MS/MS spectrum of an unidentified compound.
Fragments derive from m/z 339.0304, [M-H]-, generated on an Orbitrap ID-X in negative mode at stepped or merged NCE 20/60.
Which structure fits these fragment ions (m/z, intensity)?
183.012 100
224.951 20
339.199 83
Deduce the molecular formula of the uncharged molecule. C15H14Cl2N2O3. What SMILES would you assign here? NC(=O)C1CCCN1C(=O)Cc1coc2c(Cl)c(Cl)ccc12. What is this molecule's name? (2S)-1-[2-(6,7-dichloro-1-benzofuran-3-yl)acetyl]pyrrolidine-2-carboxamide.
